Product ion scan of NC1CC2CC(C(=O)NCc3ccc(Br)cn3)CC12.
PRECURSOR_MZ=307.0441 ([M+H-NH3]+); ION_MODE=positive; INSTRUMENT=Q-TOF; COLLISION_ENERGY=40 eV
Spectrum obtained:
**major** 77.0391 [C6H5+] 91.0548 [C7H7+] 93.0705 [C7H9+] 169.9602 [C6H5BrN+] 186.9873 [C6H8BrN2+]
**moderate** 121.0654 [C8H9O+]
**minor** 90.0350 [C6H4N+] 187.9702 212.9667 [C7H6BrN2O+]
Collision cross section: 164.3
